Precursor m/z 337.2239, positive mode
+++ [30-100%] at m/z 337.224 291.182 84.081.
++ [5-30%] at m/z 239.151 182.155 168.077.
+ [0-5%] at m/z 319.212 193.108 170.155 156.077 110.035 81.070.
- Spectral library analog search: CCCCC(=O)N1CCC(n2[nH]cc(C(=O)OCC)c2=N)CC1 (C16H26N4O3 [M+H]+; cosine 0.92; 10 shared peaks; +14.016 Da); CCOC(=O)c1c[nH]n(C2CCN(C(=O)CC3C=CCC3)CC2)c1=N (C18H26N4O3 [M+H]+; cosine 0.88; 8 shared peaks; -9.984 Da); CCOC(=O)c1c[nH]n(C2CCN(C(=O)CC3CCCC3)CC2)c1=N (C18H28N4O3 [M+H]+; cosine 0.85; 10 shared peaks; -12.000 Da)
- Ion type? [M+H]+
- Candidate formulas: C17H28N4O3 (+1.4 ppm), C17H28F4N2 (-6.7 ppm), C12H26F2N8O (-9.3 ppm); 19 CHNOPSFCl formulas within 10 ppm
- Composition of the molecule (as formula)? C17H28N4O3
- Which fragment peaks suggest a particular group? 84.081 = tetrahydropyridinium (piperidine type)
- Putative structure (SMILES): CCOC(=O)c1cnn(C2CCN(C(=O)CCC(C)C)CC2)c1N
- MS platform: Bruker timsTOF Pro 2
- Energy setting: 20 eV
- CCS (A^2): 183.2
